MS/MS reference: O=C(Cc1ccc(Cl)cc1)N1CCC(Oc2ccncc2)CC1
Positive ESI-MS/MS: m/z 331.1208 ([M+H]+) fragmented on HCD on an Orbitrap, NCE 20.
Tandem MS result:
84.080:0.27 [C5H10N+],
96.044:1.00 [C5H6NO+],
123.091:0.03 [C7H11N2+],
236.083:0.57 [C13H15ClNO+],
248.047:0.17
